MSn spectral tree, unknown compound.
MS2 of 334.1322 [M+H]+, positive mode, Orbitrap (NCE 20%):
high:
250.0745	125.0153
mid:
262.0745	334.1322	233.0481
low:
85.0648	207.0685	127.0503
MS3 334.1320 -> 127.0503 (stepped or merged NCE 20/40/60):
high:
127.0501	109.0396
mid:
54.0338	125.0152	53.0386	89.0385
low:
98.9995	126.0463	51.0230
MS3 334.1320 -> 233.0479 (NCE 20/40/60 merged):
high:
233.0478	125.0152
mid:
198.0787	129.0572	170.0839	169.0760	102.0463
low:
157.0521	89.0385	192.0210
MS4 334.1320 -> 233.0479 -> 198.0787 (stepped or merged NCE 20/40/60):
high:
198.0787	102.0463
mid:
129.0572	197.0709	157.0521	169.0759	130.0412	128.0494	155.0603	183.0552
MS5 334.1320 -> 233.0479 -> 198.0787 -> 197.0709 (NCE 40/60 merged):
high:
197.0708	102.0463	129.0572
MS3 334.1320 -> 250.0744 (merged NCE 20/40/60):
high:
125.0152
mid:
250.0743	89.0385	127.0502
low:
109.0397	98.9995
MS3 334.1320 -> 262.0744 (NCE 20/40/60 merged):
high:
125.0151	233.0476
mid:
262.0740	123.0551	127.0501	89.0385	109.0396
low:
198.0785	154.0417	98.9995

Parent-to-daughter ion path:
C17H21ClN3O2+ -(C5H11NO)-> C12H10ClN2O+ -(Cl)-> C12H10N2O+ -(H)-> C12H9N2O+
C17H21ClN3O2+ -(C5H8O)-> C12H13ClN3O+
C17H21ClN3O2+ -(C4H8O)-> C13H13ClN3O+
formula: C17H20ClN3O2
smiles: Cc1cc(C(=O)NCc2ccccc2Cl)n(C2CCOCC2)n1
